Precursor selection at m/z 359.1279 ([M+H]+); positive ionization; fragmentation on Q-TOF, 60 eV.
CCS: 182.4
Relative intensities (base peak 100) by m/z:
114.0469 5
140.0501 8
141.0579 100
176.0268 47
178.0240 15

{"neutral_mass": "358.1197", "precursor_ion": "C18H20ClN4O2+", "fragments": "176.0268 C10H7ClN+; 141.0579 C10H7N+; 140.0501 C10H6N+", "formula": "C18H19ClN4O2", "smiles": "CCN1C(=O)C2CN(Cc3c(Cl)ccc4cccnc34)CCN2C1=O"}
